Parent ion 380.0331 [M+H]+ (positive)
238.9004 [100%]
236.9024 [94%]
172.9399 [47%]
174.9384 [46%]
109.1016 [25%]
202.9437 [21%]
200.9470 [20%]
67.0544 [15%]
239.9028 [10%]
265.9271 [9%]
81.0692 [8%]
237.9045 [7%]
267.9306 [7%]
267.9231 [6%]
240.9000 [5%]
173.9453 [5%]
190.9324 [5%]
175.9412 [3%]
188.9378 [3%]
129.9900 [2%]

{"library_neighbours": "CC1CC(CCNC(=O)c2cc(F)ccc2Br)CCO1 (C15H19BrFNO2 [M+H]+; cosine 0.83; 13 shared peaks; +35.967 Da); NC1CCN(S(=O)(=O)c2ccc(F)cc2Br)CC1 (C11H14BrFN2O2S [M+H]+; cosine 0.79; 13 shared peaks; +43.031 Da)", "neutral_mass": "379.0253", "formula": "C14H19BrFNO3S", "precursor_ion": "C14H20BrFNO3S+", "smiles": "O=S(=O)(NCC1(CO)CCCCC1)c1cc(Br)ccc1F", "instrument": "Bruker timsTOF Pro 2", "collision_energy": "40 eV", "ccs": "176.1"}
